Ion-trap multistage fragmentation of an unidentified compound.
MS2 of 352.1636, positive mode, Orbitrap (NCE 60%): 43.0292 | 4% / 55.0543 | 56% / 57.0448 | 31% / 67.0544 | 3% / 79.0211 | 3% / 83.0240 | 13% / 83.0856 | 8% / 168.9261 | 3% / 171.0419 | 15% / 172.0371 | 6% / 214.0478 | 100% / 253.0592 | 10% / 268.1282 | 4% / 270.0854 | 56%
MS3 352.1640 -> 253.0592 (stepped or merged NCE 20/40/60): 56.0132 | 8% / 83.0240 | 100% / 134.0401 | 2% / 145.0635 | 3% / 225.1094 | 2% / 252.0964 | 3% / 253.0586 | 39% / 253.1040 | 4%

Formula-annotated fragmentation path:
C18H21F3N3O+ -(C6H13N)-> C12H8F3N2O+
{"adduct": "[M+H]+", "formula": "C18H20F3N3O", "smiles": "COc1cc(-c2ccc(C(F)(F)F)cc2)nc(NC2CCCCC2)n1", "name": "N-Cyclohexyl-4-methoxy-6-(4-(trifluoromethyl)phenyl)pyrimidin-2-amine"}
